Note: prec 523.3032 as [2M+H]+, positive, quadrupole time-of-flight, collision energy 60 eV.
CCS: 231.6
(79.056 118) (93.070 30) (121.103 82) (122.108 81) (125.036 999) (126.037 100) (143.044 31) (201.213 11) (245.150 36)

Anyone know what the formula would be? C14H19N3O2
Enter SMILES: COc1cc(C(=O)N2CC3(CCC3)C2C2CC2)n[nH]1
